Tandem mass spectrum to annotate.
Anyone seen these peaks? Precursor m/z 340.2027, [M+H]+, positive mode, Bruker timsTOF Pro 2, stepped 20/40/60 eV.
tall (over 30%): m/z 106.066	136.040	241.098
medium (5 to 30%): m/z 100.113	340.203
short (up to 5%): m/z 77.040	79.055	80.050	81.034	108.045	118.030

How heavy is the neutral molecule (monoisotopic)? 339.1947. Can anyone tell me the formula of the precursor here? C20H26N3O2+. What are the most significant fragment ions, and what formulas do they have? 241.098 C14H13N2O2+, 136.040 C7H6NO2+, 108.045 C6H6NO+, 106.066 C7H8N+, 100.113 C6H14N+. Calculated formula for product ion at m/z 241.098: C14H13N2O2+. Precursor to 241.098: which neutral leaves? C6H13N. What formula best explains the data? C20H25N3O2. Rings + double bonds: 10. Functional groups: amide; tertiary amine; benzene ring; pyridine. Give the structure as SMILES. Cc1cc(=O)[nH]cc1C(=O)Nc1ccc(CN2CCCCCC2)cc1.
